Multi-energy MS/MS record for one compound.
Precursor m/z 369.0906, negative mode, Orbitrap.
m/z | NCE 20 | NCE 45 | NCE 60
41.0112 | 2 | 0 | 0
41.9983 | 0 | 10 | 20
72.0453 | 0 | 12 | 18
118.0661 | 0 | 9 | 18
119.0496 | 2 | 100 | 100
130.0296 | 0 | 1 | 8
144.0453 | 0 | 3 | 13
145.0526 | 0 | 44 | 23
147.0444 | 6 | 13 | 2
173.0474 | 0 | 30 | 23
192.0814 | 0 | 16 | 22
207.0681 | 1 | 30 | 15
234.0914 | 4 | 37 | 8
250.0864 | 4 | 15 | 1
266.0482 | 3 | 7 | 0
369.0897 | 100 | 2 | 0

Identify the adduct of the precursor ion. [M-H]-
Peak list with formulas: 234.0914 C16H12NO-, 192.0814 C14H10N-, 145.0526 C9H7NO-, 144.0453 C9H6NO-, 118.0661 C8H8N-, 72.0453 C3H6NO-, 41.9983 CNO-
What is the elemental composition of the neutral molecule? C19H18N2O4S
Compound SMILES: CCC(=O)NS(=O)(=O)c1ccc(-c2c(-c3ccccc3)noc2C)cc1
Identity: Parecoxib
